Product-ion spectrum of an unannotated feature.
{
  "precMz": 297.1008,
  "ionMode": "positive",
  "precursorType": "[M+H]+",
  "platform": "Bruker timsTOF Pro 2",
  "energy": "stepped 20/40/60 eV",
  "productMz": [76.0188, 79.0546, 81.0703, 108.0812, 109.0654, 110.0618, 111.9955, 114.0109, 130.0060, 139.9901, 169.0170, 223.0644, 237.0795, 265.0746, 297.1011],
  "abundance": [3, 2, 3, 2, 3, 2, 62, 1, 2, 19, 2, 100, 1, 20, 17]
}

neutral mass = 296.0928
neutral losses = CH4O (methanol) to 265.0746; C3H6O2 (C3H6O2 (methyl acetate or propionic acid)) to 223.0644
formula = C14H17ClN2O3
groups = ester; amide; methoxy; pyridine; piperidine; aryl chloride
smiles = COC(=O)CC1CCCCN1C(=O)c1cc(Cl)ccn1
